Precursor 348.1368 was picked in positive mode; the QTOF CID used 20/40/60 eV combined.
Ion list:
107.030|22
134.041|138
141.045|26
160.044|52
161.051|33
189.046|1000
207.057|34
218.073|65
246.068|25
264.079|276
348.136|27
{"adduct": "[M+H]+", "formula": "C17H18FN3O4", "groups": "carboxylic acid; amide; benzene ring; pyrazole; aryl fluoride", "smiles": "O=C(O)CN(C(=O)c1ccn(-c2ccc(F)cc2)n1)C1CCOCC1"}
